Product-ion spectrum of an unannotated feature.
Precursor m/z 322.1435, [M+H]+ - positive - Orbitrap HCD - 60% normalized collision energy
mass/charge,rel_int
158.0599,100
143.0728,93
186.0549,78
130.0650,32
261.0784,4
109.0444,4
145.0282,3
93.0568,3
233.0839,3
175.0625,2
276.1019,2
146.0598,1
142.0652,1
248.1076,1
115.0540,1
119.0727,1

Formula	C20H19NO3
Groups	ester; benzene ring; pyridine
Smiles	CCOC(=O)c1cc2ccccc2nc1COc1ccccc1C
Name	ethyl 2-[(2-methylphenoxy)methyl]quinoline-3-carboxylate
